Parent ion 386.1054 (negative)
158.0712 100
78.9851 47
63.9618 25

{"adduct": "[M+Cl]-", "formula": "C15H21N5O3S", "precursor_ion": "C15H21ClN5O3S-", "fragments": "63.9618 O2S-", "groups": "amide, sulfonamide, pyridine, pyrazole", "smiles": "Cc1cc(-c2ccncc2)nn1CCNC(=O)CN(C)S(C)(=O)=O", "instrument": "Orbitrap ID-X", "collision_energy": "NCE 60"}
